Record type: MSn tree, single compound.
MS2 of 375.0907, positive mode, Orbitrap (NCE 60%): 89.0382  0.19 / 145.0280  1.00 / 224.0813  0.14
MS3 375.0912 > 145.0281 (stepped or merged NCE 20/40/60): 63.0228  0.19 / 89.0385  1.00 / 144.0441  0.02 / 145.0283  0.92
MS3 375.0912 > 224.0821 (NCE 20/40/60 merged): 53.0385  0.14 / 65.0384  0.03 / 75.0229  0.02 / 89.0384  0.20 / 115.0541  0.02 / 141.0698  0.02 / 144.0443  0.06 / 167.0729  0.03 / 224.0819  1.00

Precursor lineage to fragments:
C20H15N4O2S+ -(C11H10N4S)-> C9H5O2+
C20H15N4O2S+ -(C7H5NOS)-> C13H10N3O+
adduct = [M+H]+
formula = C20H14N4O2S
smiles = Cc1cc(NC(=O)c2cc3ccccc3o2)n(-c2nc3ccccc3s2)n1
